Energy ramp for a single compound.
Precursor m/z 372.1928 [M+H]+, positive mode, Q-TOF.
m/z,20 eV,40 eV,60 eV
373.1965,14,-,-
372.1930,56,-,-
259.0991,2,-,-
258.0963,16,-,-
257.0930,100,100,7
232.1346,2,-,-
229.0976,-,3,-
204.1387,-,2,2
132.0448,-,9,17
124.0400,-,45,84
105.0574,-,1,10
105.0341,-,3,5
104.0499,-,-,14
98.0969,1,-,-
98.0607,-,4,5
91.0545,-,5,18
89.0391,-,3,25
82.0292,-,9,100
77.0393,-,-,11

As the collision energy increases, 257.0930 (C14H13N2O3+) gives way to 82.0292 (C4H4NO+) as the dominant ion.
Formula: C20H25N3O4
Which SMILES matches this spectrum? o1nc(C)c(C(=O)NCc2ccc(C(=O)N3CC(C)OC(C)C3)cc2)c1C
Which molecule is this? N-{[4-(2,6-dimethylmorpholine-4-carbonyl)phenyl]methyl}-3,5-dimethyl-1,2-oxazole-4-carboxamide
